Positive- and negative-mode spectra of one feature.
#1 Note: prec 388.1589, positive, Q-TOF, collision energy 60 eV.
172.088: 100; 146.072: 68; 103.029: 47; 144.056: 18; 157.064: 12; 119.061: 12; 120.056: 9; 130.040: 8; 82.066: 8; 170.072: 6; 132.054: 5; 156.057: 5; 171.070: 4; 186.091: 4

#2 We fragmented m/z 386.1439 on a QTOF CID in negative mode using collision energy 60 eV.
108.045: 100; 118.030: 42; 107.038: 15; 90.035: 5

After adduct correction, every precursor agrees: 387.1516 from 388.1589 as [M+H]+; 387.1512 from 386.1439 as [M-H]-.
FORMULA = C19H19F2N5O2
FRAGMENTS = from the [M-H]- precursor, 118.030 C7H4NO-, 108.045 C6H6NO-, 90.035 C6H4N-
SMILES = N#Cc1ccnc(N2CCN(CC(=O)Nc3ccccc3OC(F)F)CC2)c1
NAME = 2-[4-(4-cyanopyridin-2-yl)piperazin-1-yl]-N-[2-(difluoromethoxy)phenyl]acetamide
